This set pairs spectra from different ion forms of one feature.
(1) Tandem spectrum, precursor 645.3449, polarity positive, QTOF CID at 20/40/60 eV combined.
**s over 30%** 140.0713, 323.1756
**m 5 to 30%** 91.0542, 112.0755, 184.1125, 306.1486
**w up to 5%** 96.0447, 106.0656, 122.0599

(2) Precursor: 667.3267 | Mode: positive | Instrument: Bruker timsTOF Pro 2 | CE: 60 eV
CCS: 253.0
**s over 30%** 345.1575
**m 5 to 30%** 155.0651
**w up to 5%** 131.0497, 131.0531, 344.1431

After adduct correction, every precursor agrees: 322.1688 from 645.3449 as [2M+H]+, 322.1687 from 667.3267 as [2M+Na]+.
- Neutral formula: C20H22N2O2
- Fragment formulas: from the [2M+Na]+ precursor, 345.1575 C20H22N2NaO2+
- Resolved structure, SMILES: c1cccc(NC(=O)C2CC(=O)NC(C)C2)c1Cc1ccccc1
